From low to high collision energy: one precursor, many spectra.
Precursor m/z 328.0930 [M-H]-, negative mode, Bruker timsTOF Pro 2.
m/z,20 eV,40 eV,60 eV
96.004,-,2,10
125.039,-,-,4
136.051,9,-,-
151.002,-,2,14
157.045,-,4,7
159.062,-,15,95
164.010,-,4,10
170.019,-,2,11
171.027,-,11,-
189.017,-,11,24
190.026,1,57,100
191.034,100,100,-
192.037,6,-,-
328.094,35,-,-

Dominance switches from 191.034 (C11H8FS-) to 190.026 (C11H7FS-) across the collision energy range.
1. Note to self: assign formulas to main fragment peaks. 191.034 C11H8FS-, 190.026 C11H7FS-, 189.017 C11H6FS-, 171.027 C11H7S-
2. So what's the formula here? C17H16FN3OS
3. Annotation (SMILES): CCn1cc(NC(=O)c2cc(-c3ccc(F)cc3)c(C)s2)cn1
